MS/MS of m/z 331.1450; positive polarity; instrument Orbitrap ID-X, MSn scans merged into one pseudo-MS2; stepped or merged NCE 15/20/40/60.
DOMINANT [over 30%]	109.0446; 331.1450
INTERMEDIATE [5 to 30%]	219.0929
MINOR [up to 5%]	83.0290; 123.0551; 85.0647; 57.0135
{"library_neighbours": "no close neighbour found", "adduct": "[M+H]+", "candidate_formulas": "C16H21F3N2S (-0.1 ppm), C18H19FN2O3 (-0.7 ppm), C10H23FN4O5S (+1.2 ppm), C12H20FN6O2P (+2.4 ppm); 30 CHNOPSFCl formulas within 5 ppm", "formula": "C18H19FN2O3", "fragments": "219.0929 C12H12FN2O+, 109.0446 C7H6F+", "smiles": "O=C(Nc1ccc(=O)n(Cc2cccc(F)c2)c1)C1CCCOC1"}
